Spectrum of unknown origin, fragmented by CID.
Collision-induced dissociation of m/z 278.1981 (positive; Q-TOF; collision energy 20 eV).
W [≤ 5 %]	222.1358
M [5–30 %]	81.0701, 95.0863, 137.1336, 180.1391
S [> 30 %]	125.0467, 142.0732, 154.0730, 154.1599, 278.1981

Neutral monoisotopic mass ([M+H]+): 278.1981 - 1.0073 = 277.1908 Da
The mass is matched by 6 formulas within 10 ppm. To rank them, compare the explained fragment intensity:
C14H23N5O +2.0 ppm, 100%
C14H31NS2 +3.7 ppm, 61%
C11H24FN5O2 -2.1 ppm, 24%
C12H28N3O2P -3.9 ppm, 24%
C13H27NO5 +6.9 ppm, 16%
For C14H23N5O, m/z 142.0732 corresponds to C4H8N5O+; C14H31NS2 offers no such fragment.
In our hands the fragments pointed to C14H23N5O: +2.0 ppm, RDBE 6.
Interpretation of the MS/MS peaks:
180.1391 C11H18NO+, loss of C3H6N4
154.1599 C10H20N+, loss of C4H4N4O
154.0730 C5H8N5O+, loss of C9H16
142.0732 C4H8N5O+, loss of C10H16
137.1336 C10H17+, loss of C4H7N5O
125.0467 C4H5N4O+, loss of C10H19N
95.0863 C7H11+, loss of C7H13N5O
81.0701 C6H9+, loss of C8H15N5O
Interpreted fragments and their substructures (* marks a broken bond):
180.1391 *C(=O)N1CC2(CCCC2)C1C(C)C
154.1599 *N1CC2(CCCC2)C1C(C)C
154.0730 *CN(*)C(=O)Nc1cn(C)nn1
142.0732 *N(*)C(=O)Nc1cn(C)nn1
Best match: N-(1-methyl-1H-1,2,3-triazol-4-yl)-1-(propan-2-yl)-2-azaspiro[3.4]octane-2-carboxamide (C14H23N5O), SMILES Cn1cc(NC(=O)N2CC3(CCCC3)C2C(C)C)nn1
